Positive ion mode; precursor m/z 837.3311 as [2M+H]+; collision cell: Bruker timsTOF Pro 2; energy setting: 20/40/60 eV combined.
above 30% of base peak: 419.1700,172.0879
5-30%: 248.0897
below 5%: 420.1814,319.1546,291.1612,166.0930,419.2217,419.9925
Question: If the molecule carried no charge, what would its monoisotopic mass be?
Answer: 418.1617
Question: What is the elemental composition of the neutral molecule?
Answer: C21H21F3N4O2
Question: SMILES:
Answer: CC(c1ccc(-n2cncn2)cc1)N(C)C(=O)c1ccc(COCC(F)(F)F)cc1
